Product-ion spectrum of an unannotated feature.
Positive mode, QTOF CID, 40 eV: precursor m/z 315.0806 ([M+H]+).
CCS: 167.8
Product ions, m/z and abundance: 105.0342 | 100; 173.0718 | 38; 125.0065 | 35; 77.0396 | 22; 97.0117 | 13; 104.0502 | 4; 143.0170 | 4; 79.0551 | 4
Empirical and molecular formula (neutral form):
C16H14N2O3S
What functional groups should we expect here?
benzene ring
Which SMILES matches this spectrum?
CC(c1noc(-c2ccccc2)n1)S(=O)(=O)c1ccccc1
